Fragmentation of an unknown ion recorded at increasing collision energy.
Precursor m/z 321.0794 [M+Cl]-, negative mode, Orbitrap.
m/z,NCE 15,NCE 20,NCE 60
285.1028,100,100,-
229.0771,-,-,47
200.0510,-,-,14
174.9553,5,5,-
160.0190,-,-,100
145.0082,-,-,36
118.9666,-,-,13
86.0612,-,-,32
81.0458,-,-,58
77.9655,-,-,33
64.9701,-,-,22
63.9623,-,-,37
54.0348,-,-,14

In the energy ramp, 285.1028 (C11H17N4O3S-) starts as the base peak and 160.0190 (C4H6N3O2S-) ends as it.
Can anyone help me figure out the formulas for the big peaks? 285.1028 C11H17N4O3S-, 229.0771 C8H13N4O2S-, 160.0190 C4H6N3O2S-, 145.0082 C4H5N2O2S-, 86.0612 C4H8NO-, 81.0458 C4H5N2-, 77.9655 NO2S-, 64.9701 HO2S-. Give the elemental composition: C11H18N4O3S. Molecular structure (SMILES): CCC(=O)N1CCC(NS(=O)(=O)c2ccnn2C)C1.
